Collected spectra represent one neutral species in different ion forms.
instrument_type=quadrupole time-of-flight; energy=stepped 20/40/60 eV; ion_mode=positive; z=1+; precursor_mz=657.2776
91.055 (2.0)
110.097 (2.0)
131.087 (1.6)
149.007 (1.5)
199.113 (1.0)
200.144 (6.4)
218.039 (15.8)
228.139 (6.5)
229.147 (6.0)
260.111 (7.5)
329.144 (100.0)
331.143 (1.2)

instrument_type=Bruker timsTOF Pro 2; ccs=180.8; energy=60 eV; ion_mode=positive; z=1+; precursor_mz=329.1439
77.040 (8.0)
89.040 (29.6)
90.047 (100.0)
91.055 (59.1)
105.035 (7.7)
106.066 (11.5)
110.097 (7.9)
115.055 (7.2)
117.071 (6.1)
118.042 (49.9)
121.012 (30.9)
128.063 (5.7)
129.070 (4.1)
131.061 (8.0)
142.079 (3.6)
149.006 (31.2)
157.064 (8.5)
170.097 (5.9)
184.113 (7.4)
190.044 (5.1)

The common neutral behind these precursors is 328.1352 from 657.2776 as [2M+H]+, 328.1366 from 329.1439 as [M+H]+.
Q: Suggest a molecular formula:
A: C17H20N4OS
Q: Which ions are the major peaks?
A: from the [2M+H]+ precursor, 329.144 C17H21N4OS+, 260.111 C15H18NOS+, 228.139 C15H18NO+, 218.039 C10H8N3OS+, 200.144 C14H18N+
Q: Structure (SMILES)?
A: O=C(c1ccc(CSc2nnc[nH]2)cc1)N1CCCC1C1CC1
